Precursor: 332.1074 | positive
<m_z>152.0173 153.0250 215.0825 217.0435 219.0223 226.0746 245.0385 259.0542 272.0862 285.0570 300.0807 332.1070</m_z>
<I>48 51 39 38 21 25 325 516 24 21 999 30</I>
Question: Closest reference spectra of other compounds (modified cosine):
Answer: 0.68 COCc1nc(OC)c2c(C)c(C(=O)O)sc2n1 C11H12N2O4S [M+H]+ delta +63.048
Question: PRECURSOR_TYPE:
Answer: [M+H]+
Question: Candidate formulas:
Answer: C12H16F2N5O2P (-2.5 ppm), C10H16F3N3O6 (+3.0 ppm), C16H17N3O3S (+3.2 ppm); 68 CHNOPSFCl formulas within 10 ppm
Question: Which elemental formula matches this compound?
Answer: C16H17N3O3S
Question: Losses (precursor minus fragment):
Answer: CH4O (methanol) to 300.0807
Question: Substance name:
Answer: 4-[2-(1-methoxyethyl)-4-methyl-1,3-thiazole-5-carbonyl]-1,2,3,4-tetrahydroquinoxalin-2-one
Question: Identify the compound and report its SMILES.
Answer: COC(C)c1nc(C)c(C(=O)N2CC(=O)Nc3ccccc32)s1
Question: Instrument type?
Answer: Bruker timsTOF Pro 2
Question: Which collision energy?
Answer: 20 eV
